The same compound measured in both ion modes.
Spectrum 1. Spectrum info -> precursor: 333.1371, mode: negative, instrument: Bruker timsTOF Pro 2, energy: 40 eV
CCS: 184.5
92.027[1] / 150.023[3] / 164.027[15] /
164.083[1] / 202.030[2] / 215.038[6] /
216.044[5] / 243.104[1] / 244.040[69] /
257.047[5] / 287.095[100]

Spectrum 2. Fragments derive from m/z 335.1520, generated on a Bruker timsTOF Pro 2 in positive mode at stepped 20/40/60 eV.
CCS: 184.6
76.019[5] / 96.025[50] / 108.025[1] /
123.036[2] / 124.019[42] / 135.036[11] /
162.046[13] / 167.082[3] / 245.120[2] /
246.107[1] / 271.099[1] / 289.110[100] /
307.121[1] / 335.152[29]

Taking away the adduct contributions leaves 334.1444 from 333.1371 as [M-H]-; 334.1447 from 335.1520 as [M+H]+.
formula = C16H19FN4O3
fragments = from the [M+H]+ precursor, 289.110 C14H14FN4O2+; 167.082 C8H11N2O2+; 124.019 C6H3FNO+; 96.025 C5H3FN+; 76.019 C5H2N+
smiles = c1(C(=O)OCC)[nH]c(CCCC)nc1NC(=O)c1cncc(F)c1
